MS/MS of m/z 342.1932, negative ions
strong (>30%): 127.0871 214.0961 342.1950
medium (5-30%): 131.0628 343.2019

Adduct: [M-H]-
Formula: C18H25N5O2
Fragments: 131.0628 C8H7N2-, 127.0871 C6H11N2O-
Smiles: CC(=O)N1CCN(C(=O)NCCCn2c(C)nc3ccccc32)CC1
Instrument: Bruker timsTOF Pro 2
Collision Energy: 20 eV
Ccs: 190.1
